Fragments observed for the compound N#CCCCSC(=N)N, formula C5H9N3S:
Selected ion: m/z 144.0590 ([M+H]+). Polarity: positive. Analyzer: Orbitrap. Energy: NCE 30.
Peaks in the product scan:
102.0370	100
68.0493	68
77.0166	49
59.9901	31
117.0481	24
43.0290	24
85.0759	20
144.0591	12
127.0324	9
41.0386	6
85.0105	3
